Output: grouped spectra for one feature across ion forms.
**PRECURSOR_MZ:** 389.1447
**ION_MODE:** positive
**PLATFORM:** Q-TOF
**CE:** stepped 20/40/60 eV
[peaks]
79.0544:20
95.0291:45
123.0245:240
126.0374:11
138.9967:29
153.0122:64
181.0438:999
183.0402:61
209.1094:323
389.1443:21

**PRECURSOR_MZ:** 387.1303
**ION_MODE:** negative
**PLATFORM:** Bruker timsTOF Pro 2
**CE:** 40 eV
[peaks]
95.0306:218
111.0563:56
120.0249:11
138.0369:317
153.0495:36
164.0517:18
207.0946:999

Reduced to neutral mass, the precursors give 388.1374 from 389.1447 as [M+H]+; 388.1376 from 387.1303 as [M-H]-.
FORMULA: C19H21FN4O2S
FRAGMENTS: from the [M-H]- precursor, 207.0946 C11H12FN2O-; 153.0495 C7H9N2S-; 138.0369 C7H5FNO-; 111.0563 C5H7N2O-; 95.0306 C6H4F-
SMILES: C(=O)(c1ccc(F)cc1)N1CCN(C(=O)Nc2nc3c(s2)CCCC3)CC1
